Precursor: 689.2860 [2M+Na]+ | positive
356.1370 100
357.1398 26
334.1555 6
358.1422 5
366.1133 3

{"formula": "C20H19N3O2", "groups": "amide, methoxy, benzene ring, pyrazole", "smiles": "COc1ccc(-c2nn(-c3ccccc3)cc2C(=O)N2CCC2)cc1", "name": "4-(azetidine-1-carbonyl)-3-(4-methoxyphenyl)-1-phenyl-1H-pyrazole", "instrument": "Bruker timsTOF Pro 2", "collision_energy": "stepped 20/40/60 eV", "ccs": "264.7"}
